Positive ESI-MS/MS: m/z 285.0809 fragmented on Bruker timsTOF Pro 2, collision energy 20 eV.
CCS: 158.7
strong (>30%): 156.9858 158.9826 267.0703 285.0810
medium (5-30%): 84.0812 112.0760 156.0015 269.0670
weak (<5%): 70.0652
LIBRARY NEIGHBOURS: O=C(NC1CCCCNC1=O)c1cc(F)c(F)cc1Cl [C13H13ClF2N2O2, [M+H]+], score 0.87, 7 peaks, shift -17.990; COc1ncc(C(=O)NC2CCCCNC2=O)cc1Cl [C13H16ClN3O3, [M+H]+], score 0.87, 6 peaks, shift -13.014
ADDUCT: [M+H]+
FORMULA: C13H14ClFN2O2
NEUTRAL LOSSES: H2O (water) to 267.0703
RDBE: 7
SMILES: O=C(NC1CCCCNC1=O)c1ccc(F)cc1Cl
